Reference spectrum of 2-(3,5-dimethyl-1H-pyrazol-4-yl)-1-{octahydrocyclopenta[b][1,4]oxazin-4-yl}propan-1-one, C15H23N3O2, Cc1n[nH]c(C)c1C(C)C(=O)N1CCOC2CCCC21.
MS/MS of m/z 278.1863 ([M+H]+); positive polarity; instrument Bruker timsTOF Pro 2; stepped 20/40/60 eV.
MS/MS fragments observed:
68.050 : 4 [C4H6N+], 82.065 : 6 [C5H8N+], 83.073 : 7 [C5H9N+], 123.092 : 100 [C7H11N2+], 128.108 : 12 [C7H14NO+], 278.187 : 79 [C15H24N3O2+]
CCS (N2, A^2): 172.1
